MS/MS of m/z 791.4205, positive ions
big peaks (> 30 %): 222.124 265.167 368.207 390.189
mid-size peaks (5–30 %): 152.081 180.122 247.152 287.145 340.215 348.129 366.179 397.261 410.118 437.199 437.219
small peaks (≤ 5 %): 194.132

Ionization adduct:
[2M+H]+
Which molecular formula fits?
C20H25N7O2
Translate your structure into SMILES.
CC(C)c1nc(C2CCN(C(=O)C(C)n3nnc(-c4ccccc4)n3)CC2)no1
Instrument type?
Bruker timsTOF Pro 2
Which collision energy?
60 eV
Collision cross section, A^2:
278.5
